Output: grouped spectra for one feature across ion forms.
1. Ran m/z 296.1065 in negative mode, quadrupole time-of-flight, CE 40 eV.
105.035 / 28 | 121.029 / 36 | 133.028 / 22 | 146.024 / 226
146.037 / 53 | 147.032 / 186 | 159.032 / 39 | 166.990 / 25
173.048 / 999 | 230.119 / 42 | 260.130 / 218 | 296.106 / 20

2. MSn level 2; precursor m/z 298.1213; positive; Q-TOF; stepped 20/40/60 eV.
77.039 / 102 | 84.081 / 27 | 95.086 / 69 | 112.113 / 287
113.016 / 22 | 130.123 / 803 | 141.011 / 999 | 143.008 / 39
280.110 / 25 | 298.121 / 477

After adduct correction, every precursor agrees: 297.1138 from 296.1065 as [M-H]-, 297.1140 from 298.1213 as [M+H]+.
What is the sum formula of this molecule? C15H20ClNO3. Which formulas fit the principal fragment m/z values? from the [M-H]- precursor, 260.130 C15H18NO3-, 230.119 C14H16NO2-, 173.048 C10H7NO2-, 147.032 C8H5NO2-, 146.024 C8H4NO2-. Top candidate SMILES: CC1CCCN(C(=O)Cc2ccc(O)cc2Cl)C1CO.
